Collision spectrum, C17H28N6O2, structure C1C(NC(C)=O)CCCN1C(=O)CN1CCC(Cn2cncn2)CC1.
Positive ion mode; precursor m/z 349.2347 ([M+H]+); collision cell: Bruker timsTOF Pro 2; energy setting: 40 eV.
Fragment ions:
Product m/z | 280.203 | 179.130 | 138.092 | 136.087 | 110.097
Abundance | 19 | 100 | 3 | 33 | 14
